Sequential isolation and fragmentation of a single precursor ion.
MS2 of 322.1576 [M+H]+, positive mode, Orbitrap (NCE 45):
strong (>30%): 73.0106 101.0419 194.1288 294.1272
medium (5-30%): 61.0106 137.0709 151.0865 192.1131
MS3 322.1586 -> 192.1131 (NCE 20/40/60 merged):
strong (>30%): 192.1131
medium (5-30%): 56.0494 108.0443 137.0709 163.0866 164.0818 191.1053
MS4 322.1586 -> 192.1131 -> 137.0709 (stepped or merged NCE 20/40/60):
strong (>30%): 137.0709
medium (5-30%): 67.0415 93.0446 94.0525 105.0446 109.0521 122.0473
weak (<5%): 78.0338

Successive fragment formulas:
C16H24N3O2S+ -(C6H10OS)-> C10H14N3O+ -(C3H5N)-> C7H9N2O+
FORMULA: C16H23N3O2S
SMILES: COc1cncc(N2CCN(C(=O)C3(SC)CCC3)CC2)c1
